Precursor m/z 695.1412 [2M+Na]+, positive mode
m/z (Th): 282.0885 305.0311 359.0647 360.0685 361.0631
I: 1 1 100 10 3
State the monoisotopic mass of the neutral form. 336.0755. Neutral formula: C13H15F3N2O3S. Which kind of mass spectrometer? Bruker timsTOF Pro 2. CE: 20/40/60 eV combined. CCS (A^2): 230.8.
